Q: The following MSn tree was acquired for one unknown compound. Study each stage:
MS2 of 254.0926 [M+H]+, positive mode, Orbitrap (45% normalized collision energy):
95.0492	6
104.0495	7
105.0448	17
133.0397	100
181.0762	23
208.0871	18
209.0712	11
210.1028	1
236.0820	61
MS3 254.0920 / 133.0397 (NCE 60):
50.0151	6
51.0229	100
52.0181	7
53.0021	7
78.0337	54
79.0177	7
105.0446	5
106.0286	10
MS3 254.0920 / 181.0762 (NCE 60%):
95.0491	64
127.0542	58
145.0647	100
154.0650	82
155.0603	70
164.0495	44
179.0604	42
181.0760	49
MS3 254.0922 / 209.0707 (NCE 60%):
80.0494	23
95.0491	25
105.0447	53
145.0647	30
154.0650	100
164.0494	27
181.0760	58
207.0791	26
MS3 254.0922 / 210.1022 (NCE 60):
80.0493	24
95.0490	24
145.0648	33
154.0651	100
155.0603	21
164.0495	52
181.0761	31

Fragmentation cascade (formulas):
C14H12N3O2+, minus CH3NO gives C13H9N2O+
C14H12N3O2+, minus CO2 gives C13H12N3+
Formula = C14H11N3O2
Smiles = O=C(O)c1c[nH]cc1-c1cnn(-c2ccccc2)c1
